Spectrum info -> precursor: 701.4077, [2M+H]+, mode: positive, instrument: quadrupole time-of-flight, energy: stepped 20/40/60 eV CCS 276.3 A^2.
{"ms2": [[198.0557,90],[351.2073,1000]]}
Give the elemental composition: C22H26N2O2
Exercise: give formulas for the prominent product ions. 351.2073 C22H27N2O2+, 198.0557 C12H8NO2+
2D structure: O=C(c1ccc(Oc2cccnc2)cc1)N1CCCC(C2CCC2)CC1
